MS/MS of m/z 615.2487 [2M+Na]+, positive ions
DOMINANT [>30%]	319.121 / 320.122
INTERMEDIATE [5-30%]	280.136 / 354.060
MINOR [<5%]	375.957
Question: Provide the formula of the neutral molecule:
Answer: C15H21ClN2O2
Question: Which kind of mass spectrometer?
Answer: Bruker timsTOF Pro 2
Question: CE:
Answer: stepped 20/40/60 eV
Question: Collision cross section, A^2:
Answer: 229.5
